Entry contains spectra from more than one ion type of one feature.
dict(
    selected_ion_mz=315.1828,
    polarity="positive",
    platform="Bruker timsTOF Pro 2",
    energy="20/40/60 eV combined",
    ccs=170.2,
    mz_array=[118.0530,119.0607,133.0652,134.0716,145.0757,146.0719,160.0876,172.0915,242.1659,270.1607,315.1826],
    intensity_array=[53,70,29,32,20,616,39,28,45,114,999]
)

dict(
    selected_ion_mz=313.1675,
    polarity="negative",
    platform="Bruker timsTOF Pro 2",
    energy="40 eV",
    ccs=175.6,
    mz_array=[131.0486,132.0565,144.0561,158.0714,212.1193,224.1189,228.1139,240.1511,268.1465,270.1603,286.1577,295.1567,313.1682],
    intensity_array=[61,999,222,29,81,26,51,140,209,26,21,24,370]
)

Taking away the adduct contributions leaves 314.1755 from 315.1828 as [M+H]+, 314.1748 from 313.1675 as [M-H]-.
{"formula": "C17H22N4O2", "fragments": "from the [M+H]+ precursor, 270.1607 C16H20N3O+, 242.1659 C15H20N3+, 146.0719 C8H8N3+, 119.0607 C7H7N2+, 118.0530 C7H6N2+", "smiles": "NC(=O)C1CCC(C2CCN(c3nc4ccccc4[nH]3)CC2)O1", "name": "(2R,5S)-5-[1-(1H-1,3-benzodiazol-2-yl)piperidin-4-yl]oxolane-2-carboxamide"}
